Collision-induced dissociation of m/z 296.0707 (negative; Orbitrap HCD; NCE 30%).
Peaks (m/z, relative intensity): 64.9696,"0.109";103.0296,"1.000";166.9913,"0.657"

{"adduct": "[M-H]-", "formula": "C12H15N3O4S", "smiles": "CC(C)CN(CC(=O)O)S(=O)(=O)c1cncc(C#N)c1"}
